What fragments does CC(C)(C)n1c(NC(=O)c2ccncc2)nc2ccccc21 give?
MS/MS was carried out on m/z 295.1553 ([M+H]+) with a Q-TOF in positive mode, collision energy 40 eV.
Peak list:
# intense (30-100%)
160.051,80.050
# moderate (5-30%)
239.093,211.099
# faint (0-5%)
196.087,79.042
Ion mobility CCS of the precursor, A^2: 175.4
